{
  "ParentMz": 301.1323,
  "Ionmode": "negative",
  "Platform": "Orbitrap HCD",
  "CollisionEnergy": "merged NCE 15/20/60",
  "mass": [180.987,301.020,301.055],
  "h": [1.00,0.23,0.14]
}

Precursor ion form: [M+Cl]-
Possible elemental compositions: C12H24F2N2S (+0.3 ppm), C14H22N2O3 (-0.5 ppm), C9H23ClN6O (+2.7 ppm), C7H22N8OS (-3.1 ppm); 6 CHNOPSFCl formulas within 5 ppm
Molecular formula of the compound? C14H22N2O3
Assign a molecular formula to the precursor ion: C14H22ClN2O3-
